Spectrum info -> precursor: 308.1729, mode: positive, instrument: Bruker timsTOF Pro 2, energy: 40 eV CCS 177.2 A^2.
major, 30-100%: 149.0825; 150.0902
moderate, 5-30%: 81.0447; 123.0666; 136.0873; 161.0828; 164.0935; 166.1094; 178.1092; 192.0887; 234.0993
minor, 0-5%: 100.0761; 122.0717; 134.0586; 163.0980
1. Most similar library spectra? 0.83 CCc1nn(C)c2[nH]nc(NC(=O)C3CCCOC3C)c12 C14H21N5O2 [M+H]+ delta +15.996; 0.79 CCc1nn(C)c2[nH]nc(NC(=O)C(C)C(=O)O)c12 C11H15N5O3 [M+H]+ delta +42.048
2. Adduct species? [M+H]+
3. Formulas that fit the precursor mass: C11H22FN5O4 (+0.1 ppm), C14H21N5O3 (+3.9 ppm), C13H25NO7 (+8.2 ppm); 16 CHNOPSFCl formulas within 10 ppm
4. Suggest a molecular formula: C14H21N5O3
5. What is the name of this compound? 2-({4-ethyl-6-methyl-1H,6H-[1,2]diazolo[3,4-c]pyrazol-3-yl}carbamoyl)-3,3-dimethylbutanoic acid
6. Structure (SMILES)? CCc1nn(C)c2[nH]nc(NC(=O)C(C(=O)O)C(C)(C)C)c12
